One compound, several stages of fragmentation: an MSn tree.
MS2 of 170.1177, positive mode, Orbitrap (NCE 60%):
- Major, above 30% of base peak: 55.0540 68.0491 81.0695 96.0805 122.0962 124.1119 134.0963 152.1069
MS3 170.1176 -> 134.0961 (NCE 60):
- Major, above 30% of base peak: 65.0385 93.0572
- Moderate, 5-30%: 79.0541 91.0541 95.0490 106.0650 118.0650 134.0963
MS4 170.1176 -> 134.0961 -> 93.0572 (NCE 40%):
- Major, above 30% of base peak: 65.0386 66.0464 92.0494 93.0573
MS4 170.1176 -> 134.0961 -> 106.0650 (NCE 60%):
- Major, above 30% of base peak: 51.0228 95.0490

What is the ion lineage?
C9H16NO2+ -(H4O2)-> C9H12N+ -(C3H5)-> C6H7N+
C9H16NO2+ -(H4O2)-> C9H12N+ -(C2H4)-> C7H8N+
{"adduct": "[M+H]+", "formula": "C9H15NO2", "smiles": "O=C(O)C1CC2CCCCN2C1"}
